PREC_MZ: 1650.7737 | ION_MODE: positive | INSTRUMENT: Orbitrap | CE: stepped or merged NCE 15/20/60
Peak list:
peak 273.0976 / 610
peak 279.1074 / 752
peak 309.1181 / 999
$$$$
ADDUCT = [M+NH4]+
FORMULA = C74H120O39
FRAGMENTS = 309.1181 C12H21O9+; 279.1074 C11H19O8+; 273.0976 C12H17O7+
NP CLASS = Terpenoids; Triterpenoids; Oleanane triterpenoids
SMILES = CC1OC(OC2C(OC(=O)C34CCC(C)(C)CC3C3=CCC5C6(C)CCC(OC7OC(COC8OCC(O)C(O)C8OC8OCC(O)C(O)C8O)C(O)C(O)C7O)C(C)(C)C6CCC5(C)C3(C)CC4O)OC(CO)C(O)C2O)C(OC2OC(CO)C(O)C(O)C2O)C(O)C1OC1OCC(O)C(OC2OCC(O)C(O)C2O)C1O
